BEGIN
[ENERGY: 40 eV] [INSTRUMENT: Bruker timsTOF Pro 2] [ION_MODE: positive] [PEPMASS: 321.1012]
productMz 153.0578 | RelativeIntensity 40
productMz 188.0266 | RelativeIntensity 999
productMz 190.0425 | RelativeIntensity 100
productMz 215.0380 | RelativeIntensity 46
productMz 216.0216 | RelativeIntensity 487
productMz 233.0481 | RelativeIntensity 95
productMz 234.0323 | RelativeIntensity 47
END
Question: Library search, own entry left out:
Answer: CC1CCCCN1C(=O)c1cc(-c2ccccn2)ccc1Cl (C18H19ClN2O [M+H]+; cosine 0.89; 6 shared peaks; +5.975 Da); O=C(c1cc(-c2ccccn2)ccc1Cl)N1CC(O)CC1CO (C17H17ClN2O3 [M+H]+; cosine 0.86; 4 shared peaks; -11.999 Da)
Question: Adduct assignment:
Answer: [M+H]+
Question: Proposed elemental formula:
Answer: C16H17ClN2O3
Question: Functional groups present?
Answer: amide, alcohol, benzene ring, pyridine, aryl chloride
Question: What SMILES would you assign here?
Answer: CC(CO)(CO)NC(=O)c1cc(-c2ccccn2)ccc1Cl
